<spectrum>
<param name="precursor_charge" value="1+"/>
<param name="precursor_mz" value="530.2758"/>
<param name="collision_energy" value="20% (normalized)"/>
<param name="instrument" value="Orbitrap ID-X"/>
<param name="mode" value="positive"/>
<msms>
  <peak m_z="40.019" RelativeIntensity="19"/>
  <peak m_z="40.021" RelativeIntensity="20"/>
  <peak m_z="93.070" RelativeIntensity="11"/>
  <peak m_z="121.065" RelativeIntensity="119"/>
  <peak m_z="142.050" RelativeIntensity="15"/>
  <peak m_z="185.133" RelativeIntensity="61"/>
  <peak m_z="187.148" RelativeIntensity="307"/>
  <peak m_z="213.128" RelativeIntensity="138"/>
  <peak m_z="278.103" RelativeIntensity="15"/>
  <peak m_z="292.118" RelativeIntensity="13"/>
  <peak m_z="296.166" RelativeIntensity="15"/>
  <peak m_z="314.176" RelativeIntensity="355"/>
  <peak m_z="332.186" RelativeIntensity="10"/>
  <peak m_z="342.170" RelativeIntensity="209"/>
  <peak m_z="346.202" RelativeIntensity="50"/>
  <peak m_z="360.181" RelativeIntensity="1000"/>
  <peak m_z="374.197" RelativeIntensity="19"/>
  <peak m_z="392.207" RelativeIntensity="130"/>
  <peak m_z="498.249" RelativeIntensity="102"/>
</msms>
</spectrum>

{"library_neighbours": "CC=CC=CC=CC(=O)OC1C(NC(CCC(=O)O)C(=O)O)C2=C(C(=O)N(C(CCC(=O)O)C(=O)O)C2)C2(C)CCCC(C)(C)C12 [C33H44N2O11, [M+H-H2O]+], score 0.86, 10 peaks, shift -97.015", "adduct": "[M+H]+", "neutral_mass": "529.2676", "formula": "C29H39NO8", "fragments": "360.181 C20H26NO5+; 342.170 C20H24NO4+; 314.176 C19H24NO3+; 213.128 C15H17O+; 187.148 C14H19+", "class": "Amino acids, peptides, and analogues", "smiles": "CC=CC=CC=CC(=O)OC1C(OC)C2=C(C(=O)N(C(CCC(=O)O)C(=O)O)C2)C2(C)CCCC(C)(C)C12"}
